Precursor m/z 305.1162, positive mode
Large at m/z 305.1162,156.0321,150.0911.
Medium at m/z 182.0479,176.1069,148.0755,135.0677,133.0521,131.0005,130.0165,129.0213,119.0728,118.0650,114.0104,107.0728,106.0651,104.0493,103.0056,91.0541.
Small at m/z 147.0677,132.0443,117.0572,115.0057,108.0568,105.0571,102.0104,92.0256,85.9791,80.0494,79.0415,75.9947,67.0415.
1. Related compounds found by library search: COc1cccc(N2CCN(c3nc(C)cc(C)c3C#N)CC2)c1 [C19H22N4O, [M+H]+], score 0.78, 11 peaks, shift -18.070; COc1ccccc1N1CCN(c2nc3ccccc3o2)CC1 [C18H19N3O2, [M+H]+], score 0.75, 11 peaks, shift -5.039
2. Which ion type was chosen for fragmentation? [M+H]+
3. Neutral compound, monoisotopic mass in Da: 304.1091
4. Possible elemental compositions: C10H22F2N2O2S2 (-0.5 ppm), C15H17ClN4O (-0.5 ppm), C10H14F2N6O3 (-2.0 ppm); 27 CHNOPSFCl formulas within 5 ppm
5. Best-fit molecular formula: C15H17ClN4O
6. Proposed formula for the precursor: C15H18ClN4O+
7. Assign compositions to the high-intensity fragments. 182.0479 C8H9ClN3+; 156.0321 C6H7ClN3+; 150.0911 C9H12NO+; 148.0755 C9H10NO+; 118.0650 C8H8N+
8. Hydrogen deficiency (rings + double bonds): 9
9. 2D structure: COc1cccc(N2CCN(c3ncc(Cl)cn3)CC2)c1
10. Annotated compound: 5-chloro-2-[4-(3-methoxyphenyl)piperazin-1-yl]pyrimidine
11. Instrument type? Orbitrap ID-X, MSn scans merged into one pseudo-MS2
12. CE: stepped or merged NCE 20/40/45/60
